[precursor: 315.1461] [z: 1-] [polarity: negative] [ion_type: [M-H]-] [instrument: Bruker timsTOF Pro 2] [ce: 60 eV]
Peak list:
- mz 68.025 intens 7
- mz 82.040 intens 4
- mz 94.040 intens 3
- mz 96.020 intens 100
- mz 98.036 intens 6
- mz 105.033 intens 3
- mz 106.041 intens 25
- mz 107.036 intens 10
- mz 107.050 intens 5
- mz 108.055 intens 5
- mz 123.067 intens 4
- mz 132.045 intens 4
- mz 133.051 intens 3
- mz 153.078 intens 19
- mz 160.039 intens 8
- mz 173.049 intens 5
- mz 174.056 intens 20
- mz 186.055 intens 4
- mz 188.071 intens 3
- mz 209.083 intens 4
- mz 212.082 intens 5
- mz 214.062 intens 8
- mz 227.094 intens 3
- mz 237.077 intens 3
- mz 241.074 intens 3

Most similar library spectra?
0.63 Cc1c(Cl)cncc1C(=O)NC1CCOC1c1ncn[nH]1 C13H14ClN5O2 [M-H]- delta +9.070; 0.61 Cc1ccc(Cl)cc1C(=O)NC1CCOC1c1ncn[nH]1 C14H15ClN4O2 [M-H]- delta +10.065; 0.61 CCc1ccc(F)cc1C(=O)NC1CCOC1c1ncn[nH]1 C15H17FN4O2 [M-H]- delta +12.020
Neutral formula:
C16H20N4O3
Rings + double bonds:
9
Output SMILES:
CCOc1cc(C(=O)NC2CCOC2c2ncn[nH]2)ccc1C
